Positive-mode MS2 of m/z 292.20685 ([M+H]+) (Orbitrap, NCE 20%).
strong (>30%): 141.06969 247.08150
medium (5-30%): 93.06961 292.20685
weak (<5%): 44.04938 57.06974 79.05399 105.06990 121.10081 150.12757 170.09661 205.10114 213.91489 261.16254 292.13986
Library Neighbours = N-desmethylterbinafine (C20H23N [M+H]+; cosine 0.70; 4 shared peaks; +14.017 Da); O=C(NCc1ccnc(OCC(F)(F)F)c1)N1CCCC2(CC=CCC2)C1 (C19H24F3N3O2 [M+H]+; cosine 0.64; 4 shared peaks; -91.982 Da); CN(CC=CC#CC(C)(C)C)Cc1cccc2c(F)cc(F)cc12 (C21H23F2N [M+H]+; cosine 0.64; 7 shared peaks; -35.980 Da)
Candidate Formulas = C18H26FNO (-0.9 ppm), C21H25N (+3.0 ppm), C11H23F2N7 (+4.4 ppm), C15H27F2NO2 (-4.8 ppm)
Formula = C21H25N
Fragments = 141.06969 C11H9+, 93.06961 C7H9+, 44.04938 C2H6N+
Class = Benzenoids / Naphthalenes
Groups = tertiary amine, benzene ring, alkyne
Smiles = c1cccc2cccc(CN(C)CC=CC#CC(C)(C)C)c12
Name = terbinafine
